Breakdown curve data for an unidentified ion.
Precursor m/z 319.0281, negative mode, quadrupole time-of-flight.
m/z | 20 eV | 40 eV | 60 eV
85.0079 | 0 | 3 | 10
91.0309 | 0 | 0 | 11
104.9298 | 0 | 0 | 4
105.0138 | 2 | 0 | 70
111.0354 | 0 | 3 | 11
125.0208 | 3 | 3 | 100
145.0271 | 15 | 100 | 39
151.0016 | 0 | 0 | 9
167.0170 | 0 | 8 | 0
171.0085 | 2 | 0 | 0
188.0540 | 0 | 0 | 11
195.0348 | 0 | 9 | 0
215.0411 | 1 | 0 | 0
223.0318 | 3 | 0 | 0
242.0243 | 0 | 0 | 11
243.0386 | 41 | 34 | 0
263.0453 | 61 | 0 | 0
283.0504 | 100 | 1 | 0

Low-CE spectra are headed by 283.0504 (C13H7F4N2O-); high-CE spectra are headed by 125.0208 (C7H3F2-).
{"adduct": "[M+Cl]-", "fragments": "283.0504 C13H7F4N2O-; 263.0453 C13H6F3N2O-; 243.0386 C13H5F2N2O-; 145.0271 C7H4F3-; 125.0208 C7H3F2-; 111.0354 C5H4FN2-; 105.0138 C7H2F-", "formula": "C13H8F4N2O", "smiles": "O=C(Cc1cc(F)c(F)cc1F)Nc1ccncc1F"}
